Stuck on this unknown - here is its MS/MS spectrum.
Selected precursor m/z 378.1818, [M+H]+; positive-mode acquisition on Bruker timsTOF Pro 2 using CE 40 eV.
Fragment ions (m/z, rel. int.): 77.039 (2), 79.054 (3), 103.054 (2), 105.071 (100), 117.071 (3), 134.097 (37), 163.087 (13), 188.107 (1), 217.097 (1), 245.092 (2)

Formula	C22H23N3O3
Smiles	O=C1CCc2cc(NC(=O)C3CC(=O)N(CCc4ccccc4)C3)ccc2N1
